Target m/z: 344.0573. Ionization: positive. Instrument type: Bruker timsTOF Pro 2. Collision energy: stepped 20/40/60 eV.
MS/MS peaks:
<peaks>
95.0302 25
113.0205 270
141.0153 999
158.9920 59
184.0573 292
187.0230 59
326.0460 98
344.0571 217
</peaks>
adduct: [M+H]+
neutral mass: 343.0490
precursor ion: C15H13F3NO3S+
fragments: 326.0460 C15H11F3NO2S+, 184.0573 C9H8F2NO+
formula: C15H12F3NO3S
smiles: O=C(NCCS(=O)(=O)c1ccccc1F)c1cc(F)ccc1F
